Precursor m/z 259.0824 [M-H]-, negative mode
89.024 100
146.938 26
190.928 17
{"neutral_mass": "260.0896", "formula": "C11H16O7", "precursor_ion": "C11H15O7-", "smiles": "COC(=O)C1=CC(O)C(O)C(OC(C)C(=O)O)C1", "name": "2-(5,6-dihydroxy-3-methoxycarbonylcyclohex-3-en-1-yl)oxypropanoic acid", "instrument": "Orbitrap ID-X", "collision_energy": "NCE 15%"}
